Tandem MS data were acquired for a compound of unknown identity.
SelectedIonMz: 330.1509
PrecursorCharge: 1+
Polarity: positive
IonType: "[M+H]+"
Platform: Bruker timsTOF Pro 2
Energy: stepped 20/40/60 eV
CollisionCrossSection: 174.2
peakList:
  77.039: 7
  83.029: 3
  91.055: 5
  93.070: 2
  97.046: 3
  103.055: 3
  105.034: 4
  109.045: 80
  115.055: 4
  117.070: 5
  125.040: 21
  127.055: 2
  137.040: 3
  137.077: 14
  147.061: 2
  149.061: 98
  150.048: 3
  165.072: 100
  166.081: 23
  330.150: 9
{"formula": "C19H20FNO3", "smiles": "Fc1ccc2c(c1)C(NCc1cccc3c1OCCO3)CCCO2"}
